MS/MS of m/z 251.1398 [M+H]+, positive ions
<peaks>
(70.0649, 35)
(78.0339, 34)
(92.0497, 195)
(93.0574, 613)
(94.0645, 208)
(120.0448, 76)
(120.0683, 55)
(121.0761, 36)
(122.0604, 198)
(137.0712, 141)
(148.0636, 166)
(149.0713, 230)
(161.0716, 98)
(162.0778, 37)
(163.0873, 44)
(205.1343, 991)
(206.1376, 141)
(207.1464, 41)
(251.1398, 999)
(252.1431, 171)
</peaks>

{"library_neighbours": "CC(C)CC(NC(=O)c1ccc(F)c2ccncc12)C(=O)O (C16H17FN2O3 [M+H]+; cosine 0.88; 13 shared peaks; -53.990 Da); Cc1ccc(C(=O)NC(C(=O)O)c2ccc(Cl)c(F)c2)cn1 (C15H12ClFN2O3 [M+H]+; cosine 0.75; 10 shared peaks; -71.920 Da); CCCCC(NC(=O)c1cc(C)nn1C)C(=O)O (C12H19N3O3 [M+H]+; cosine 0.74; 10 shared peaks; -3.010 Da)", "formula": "C13H18N2O3", "rdbe": "6", "smiles": "c1ncc(C(=O)NC(CC(C)C)C(=O)O)cc1C", "instrument": "Bruker timsTOF Pro 2", "collision_energy": "stepped 20/40/60 eV", "ccs": "166.6"}
